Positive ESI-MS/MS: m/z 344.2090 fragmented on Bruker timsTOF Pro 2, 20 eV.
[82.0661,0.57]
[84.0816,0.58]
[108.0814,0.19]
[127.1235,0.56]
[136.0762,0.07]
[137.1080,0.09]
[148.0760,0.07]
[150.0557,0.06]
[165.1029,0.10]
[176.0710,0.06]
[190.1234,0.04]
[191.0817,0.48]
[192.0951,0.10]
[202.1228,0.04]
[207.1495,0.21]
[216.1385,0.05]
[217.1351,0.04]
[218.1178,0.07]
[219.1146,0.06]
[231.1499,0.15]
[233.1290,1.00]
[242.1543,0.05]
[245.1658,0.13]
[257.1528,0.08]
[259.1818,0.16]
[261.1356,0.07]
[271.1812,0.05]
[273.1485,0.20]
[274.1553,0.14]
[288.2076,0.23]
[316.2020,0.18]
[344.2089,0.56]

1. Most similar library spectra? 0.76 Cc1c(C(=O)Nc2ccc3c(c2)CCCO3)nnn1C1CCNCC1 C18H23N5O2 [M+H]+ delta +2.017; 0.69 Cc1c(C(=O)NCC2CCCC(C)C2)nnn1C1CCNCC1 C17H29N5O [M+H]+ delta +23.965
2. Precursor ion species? [M+H]+
3. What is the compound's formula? C18H25N5O2
4. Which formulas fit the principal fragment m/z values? 261.1356 C13H17N4O2+, 148.0760 C9H10NO+, 108.0814 C7H10N+, 84.0816 C5H10N+, 82.0661 C5H8N+
5. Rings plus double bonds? 9
6. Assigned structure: CCCOc1ccccc1NC(=O)c1nnn(C2CCNCC2)c1C
